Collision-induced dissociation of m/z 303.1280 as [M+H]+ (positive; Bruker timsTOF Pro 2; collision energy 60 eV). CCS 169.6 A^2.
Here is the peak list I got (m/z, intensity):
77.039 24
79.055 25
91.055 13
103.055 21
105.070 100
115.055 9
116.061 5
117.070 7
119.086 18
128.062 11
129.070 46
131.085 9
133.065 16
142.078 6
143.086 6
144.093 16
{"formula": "C15H18N4OS", "smiles": "Cc1ccc(C)c(C2CCCN2C(=O)Nc2cnns2)c1"}
